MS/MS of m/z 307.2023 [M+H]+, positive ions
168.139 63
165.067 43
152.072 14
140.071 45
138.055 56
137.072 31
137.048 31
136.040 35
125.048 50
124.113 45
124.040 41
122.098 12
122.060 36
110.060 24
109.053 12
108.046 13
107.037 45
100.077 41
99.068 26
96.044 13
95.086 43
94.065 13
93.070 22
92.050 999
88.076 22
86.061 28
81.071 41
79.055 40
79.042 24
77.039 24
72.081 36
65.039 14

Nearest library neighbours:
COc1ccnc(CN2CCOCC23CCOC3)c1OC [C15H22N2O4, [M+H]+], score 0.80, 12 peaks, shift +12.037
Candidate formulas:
C14H27FN2O4 (-1.5 ppm), C17H26N2O3 (+2.2 ppm), C16H31ClO3 (-3.8 ppm), C15H23FN6 (-5.9 ppm), C17H29ClF2 (+8.0 ppm); 14 CHNOPSFCl formulas within 10 ppm
Which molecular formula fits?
C17H26N2O3
Assigned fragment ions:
168.139 C10H18NO+; 138.055 C7H8NO2+; 92.050 C6H6N+
Predicted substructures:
methoxy; tertiary amine; pyridine
Putative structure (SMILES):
COc1ccnc(CN2CCOCC3(CCCC3)C2)c1OC
Instrument:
Bruker timsTOF Pro 2
Energy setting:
60 eV
Collision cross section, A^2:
172.1
